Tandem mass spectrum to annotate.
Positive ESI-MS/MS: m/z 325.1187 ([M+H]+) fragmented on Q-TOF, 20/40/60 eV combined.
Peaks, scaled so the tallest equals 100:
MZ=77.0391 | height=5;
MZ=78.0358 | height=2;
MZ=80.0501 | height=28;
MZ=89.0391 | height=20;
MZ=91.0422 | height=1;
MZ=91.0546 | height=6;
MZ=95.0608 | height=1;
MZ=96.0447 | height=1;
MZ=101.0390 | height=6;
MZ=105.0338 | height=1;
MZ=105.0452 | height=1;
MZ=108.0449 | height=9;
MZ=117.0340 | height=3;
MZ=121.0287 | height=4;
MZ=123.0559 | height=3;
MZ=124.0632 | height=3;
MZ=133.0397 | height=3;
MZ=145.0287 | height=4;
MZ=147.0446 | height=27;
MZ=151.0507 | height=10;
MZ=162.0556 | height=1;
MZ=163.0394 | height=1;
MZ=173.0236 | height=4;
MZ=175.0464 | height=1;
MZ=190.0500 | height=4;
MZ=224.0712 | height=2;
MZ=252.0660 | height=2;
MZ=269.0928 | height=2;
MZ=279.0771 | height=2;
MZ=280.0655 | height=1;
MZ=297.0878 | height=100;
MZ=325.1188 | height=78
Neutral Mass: 324.1110
Diagnostic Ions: 77.0391 = phenyl
Formula: C18H16N2O4
Groups: amide; benzene ring; pyridine
Smiles: CCOc1cc(CNC(=O)c2cc(=O)c3ccccc3o2)ccn1
Name: N-[(2-ethoxypyridin-4-yl)methyl]-4-oxo-4H-chromene-2-carboxamide
